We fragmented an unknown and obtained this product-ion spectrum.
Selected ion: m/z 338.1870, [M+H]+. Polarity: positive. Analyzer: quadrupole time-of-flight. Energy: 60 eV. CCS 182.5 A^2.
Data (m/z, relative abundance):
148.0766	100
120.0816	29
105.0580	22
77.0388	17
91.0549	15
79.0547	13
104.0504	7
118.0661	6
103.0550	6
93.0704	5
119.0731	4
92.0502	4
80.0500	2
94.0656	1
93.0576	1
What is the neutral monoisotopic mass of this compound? 337.1790. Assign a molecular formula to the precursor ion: C20H24N3O2+. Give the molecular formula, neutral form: C20H23N3O2. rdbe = 11. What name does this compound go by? 4-[4-(dimethylamino)benzoyl]-3-(2-methylphenyl)piperazin-2-one. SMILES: Cc1ccccc1C1C(=O)NCCN1C(=O)c1ccc(N(C)C)cc1.
